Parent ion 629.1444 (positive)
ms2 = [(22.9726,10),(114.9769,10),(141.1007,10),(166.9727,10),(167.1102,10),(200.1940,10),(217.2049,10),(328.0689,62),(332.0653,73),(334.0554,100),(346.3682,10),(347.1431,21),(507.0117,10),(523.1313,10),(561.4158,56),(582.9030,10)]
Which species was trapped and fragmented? [2M+Na]+
What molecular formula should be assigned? C15H14ClN3O2
Putative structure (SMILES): c1(C)cnc(C(=O)N2CC(C)Oc3c(Cl)cccc32)cn1
Instrument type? Bruker timsTOF Pro 2
Which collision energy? 20 eV
CCS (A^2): 248.2
